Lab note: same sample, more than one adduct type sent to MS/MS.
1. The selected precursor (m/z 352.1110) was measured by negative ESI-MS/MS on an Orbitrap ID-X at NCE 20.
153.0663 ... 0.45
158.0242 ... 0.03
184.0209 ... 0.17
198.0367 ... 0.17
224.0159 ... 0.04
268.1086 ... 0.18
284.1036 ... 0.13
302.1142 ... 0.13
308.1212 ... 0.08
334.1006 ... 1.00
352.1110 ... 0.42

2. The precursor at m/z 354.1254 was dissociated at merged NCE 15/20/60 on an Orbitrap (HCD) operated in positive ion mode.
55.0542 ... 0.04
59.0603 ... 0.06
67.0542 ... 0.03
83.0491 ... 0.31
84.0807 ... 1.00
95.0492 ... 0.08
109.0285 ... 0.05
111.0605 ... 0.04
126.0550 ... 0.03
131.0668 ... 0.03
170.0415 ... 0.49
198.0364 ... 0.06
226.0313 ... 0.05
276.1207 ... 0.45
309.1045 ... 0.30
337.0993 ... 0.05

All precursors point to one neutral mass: 353.1183 from 352.1110 as [M-H]-, 353.1181 from 354.1254 as [M+H]+.
Formula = C16H17F2N3O4
Fragments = from the [M+H]+ precursor, 309.1045 C15H15F2N2O3+, 170.0415 C8H6F2NO+, 95.0492 C6H7O+, 84.0807 C5H10N+, 83.0491 C5H7O+
Smiles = NC(=O)C1(NC(=O)CN2C(=O)C(F)(F)Oc3ccccc32)CCCC1
